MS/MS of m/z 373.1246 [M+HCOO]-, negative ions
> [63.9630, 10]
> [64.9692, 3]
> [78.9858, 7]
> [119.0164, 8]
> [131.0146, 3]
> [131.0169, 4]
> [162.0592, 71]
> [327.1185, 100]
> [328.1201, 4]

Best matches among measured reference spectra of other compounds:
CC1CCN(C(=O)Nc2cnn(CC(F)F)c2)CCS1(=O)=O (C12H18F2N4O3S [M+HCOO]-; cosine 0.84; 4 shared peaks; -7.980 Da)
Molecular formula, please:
C15H21FN2O3S
For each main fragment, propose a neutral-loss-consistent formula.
327.1185 C15H20FN2O3S-; 162.0592 C6H12NO2S-; 63.9630 O2S-
Structure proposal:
Cc1cc(CNC(=O)CC2CS(=O)(=O)CCN2C)ccc1F
Instrument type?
Bruker timsTOF Pro 2
Which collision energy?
20/40/60 eV combined
CCS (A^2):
185.2
